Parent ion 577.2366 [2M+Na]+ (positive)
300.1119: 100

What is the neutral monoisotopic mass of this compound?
277.1227
Which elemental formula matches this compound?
C14H16FN3O2
MS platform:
Bruker timsTOF Pro 2
Which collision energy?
stepped 20/60 eV
Collision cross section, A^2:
222.2
